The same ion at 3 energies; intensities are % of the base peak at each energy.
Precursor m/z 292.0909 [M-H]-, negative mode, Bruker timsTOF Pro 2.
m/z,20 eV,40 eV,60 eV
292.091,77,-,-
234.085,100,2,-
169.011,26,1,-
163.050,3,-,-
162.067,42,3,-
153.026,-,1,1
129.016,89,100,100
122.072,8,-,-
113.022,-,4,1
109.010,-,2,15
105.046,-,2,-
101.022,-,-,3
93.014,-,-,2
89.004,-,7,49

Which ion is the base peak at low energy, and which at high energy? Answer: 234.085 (C12H10F2N3-) and 129.016 (C6H3F2O-), respectively.
fragments: 234.085 C12H10F2N3-; 169.011 C8H3F2O2-; 162.067 C8H8N3O-; 129.016 C6H3F2O-; 109.010 C6H2FO-
formula: C14H13F2N3O2
smiles: O=C(COc1ccc(F)c(F)c1)Nc1n[nH]cc1C1CC1
